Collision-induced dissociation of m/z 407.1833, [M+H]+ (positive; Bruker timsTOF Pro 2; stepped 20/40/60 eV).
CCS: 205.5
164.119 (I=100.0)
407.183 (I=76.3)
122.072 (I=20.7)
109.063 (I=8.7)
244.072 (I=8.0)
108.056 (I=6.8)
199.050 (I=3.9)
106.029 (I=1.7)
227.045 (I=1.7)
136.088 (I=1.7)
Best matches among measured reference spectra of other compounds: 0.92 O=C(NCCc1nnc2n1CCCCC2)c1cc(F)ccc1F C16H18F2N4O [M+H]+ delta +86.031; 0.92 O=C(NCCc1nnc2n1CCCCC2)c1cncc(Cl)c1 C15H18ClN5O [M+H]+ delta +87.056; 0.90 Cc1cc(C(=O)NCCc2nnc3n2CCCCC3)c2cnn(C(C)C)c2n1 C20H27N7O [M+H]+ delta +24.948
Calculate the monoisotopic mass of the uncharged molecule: 406.1753
Formulas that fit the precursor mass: C15H27ClF4N4O2 (+0.4 ppm), C16H25F3N6OS (-0.6 ppm), C21H22N6O3 (+1.7 ppm), C16H32ClFO8 (-2.3 ppm), C10H28Cl2N10O3 (+9.2 ppm); 136 CHNOPSFCl formulas within 10 ppm
Top-ranked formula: C21H22N6O3
Parent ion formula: C21H23N6O3+
Peak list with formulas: 244.072 C12H10N3O3+; 199.050 C11H7N2O2+; 164.119 C9H14N3+; 122.072 C6H8N3+; 108.056 C5H6N3+
What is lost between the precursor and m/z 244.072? C9H13N3
Which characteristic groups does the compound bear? amide; pyridine; furan
Canonical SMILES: Cc1noc2nc(-c3ccco3)cc(C(=O)NCCc3nnc4n3CCCCC4)c12
